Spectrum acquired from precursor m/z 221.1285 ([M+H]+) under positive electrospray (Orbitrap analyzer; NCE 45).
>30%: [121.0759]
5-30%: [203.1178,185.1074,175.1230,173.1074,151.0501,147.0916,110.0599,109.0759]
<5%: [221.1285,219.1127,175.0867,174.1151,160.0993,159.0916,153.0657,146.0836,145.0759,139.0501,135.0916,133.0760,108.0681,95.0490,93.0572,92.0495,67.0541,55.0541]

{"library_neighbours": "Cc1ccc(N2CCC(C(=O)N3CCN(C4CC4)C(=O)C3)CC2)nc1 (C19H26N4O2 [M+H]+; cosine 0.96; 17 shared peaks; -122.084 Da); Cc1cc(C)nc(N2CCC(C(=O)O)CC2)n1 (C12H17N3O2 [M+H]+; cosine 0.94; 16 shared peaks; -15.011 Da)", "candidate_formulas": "C12H16N2O2 (+0.2 ppm), C7H17ClN6 (+4.1 ppm), C9H17FN2O3 (-5.0 ppm)", "formula": "C12H16N2O2", "rdbe": "6", "smiles": "O=C(O)C1CCN(c2ccc(C)cn2)CC1"}
